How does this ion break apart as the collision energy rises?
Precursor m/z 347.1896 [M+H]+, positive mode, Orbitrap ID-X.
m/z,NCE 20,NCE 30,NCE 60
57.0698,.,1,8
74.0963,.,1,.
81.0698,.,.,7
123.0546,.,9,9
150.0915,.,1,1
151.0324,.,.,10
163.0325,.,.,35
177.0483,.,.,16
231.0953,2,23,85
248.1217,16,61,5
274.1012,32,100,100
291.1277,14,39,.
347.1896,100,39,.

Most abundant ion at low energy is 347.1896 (C18H27N4OS+); at high energy it is 274.1012 (C14H16N3OS+).
FRAGMENTS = 291.1277 C14H19N4OS+, 274.1012 C14H16N3OS+, 248.1217 C13H18N3S+, 231.0953 C13H15N2S+, 177.0483 C9H9N2S+, 163.0325 C8H7N2S+, 151.0324 C7H7N2S+
FORMULA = C18H26N4OS
SMILES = s1c(N2CCC(CNC(=O)NC(C)(C)C)CC2)nc2ccccc12
